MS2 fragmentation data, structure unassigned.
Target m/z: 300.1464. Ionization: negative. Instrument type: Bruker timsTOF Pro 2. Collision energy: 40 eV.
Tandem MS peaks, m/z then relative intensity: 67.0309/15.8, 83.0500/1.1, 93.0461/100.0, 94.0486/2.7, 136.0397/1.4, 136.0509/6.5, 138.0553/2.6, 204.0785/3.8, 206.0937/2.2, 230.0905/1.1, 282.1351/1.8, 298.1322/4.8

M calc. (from [M-H]-): 300.1464 + 1.0073 = 301.1537 Da
Formula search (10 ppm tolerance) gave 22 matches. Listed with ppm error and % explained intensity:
C15H19N5O2 -0.7 ppm, 99%
C10H20ClN9 +2.2 ppm, 96%
C12H20FN5O3 -4.5 ppm, 99%
Tie-break: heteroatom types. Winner C15H19N5O2 (-0.7 ppm, RDBE 9); runner-up C12H20FN5O3 needs more element kinds.
Key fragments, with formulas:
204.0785 C10H10N3O2-, loss of C5H8N2
136.0509 C6H6N3O-, loss of C9H12N2O
93.0461 C5H5N2-, loss of C10H13N3O2
67.0309 C3H3N2-, loss of C12H15N3O2
Fragment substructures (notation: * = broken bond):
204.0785 *c1nnccc1C(=O)NC1CC(*)CC1O
136.0509 *NC(=O)c1ccnnc1C
93.0461 *c1ccnnc1C
67.0309 *n1cccn1
This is rac-N-[(1R,2R)-2-hydroxy-4-[(1H-pyrazol-1-yl)methyl]cyclopentyl]-3-methylpyridazine-4-carboxamide (C15H19N5O2): Cc1nnccc1C(=O)NC1CC(Cn2cccn2)CC1O
